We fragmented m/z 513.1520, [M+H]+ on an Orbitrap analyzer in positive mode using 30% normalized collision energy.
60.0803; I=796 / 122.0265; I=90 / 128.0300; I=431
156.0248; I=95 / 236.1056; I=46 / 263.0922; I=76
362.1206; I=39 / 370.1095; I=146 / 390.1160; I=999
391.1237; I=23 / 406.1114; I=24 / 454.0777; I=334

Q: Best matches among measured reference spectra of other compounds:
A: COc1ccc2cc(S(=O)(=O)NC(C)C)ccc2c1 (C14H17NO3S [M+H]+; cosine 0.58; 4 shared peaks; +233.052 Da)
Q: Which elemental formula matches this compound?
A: C24H22F2N6O3S
Q: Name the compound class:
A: Organic oxygen compounds > Organooxygen compounds > Carbonyl compounds
Q: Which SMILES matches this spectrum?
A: CCN(C)S(=O)(=O)Nc1ccc(F)c(C(=O)c2c[nH]c3ncc(-c4cnc(C5CC5)nc4)cc23)c1F
